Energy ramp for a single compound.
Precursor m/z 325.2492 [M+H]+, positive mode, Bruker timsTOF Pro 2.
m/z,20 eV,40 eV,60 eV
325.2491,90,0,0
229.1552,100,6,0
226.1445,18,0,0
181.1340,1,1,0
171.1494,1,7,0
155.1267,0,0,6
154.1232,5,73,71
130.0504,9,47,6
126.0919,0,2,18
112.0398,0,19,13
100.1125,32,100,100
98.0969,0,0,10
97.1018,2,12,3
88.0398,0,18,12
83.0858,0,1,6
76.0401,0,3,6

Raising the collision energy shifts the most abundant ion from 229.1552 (C11H21N2O3+) to 100.1125 (C6H14N+).
1. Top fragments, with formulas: 229.1552 C11H21N2O3+; 226.1445 C12H20NO3+; 154.1232 C9H16NO+; 130.0504 C5H8NO3+; 126.0919 C7H12NO+; 112.0398 C5H6NO2+; 100.1125 C6H14N+; 98.0969 C6H12N+
2. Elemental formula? C18H32N2O3
3. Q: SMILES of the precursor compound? CC1CCCC(OCC(=O)NCCC(=O)N2CCCCCC2)C1
